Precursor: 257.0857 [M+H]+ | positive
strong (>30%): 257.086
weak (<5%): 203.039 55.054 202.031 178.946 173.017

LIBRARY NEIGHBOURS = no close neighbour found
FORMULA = C13H12N4S
FRAGMENTS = 203.039 C9H7N4S+
CLASS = Indoles
SMILES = C=C(C)CSc1nnc2c(n1)[nH]c1ccccc12
NAME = Rbin-1
INSTRUMENT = Orbitrap ID-X
COLLISION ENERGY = 20% (normalized)
